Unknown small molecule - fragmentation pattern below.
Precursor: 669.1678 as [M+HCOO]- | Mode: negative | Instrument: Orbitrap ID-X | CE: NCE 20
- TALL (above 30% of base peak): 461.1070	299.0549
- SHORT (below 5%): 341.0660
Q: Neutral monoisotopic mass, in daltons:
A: 624.1690
Q: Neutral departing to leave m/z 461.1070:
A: C7H12O7
Q: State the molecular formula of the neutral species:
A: C28H32O16
Q: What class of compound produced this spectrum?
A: Phenylpropanoids and polyketides > Flavonoids > Flavonoid glycosides
Q: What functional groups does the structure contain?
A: phenol; alcohol; methoxy; glycoside; benzene ring
Q: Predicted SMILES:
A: COc1cc(O)c2c(=O)c(OC3OC(CO)C(O)C(O)C3O)c(-c3ccc(OC4OC(CO)C(O)C(O)C4O)cc3)oc2c1
Q: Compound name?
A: Complanatuside
